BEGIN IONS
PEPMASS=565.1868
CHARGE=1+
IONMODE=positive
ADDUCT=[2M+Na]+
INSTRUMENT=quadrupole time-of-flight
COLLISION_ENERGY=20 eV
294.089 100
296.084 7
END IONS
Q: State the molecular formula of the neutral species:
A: C11H17N3O3S
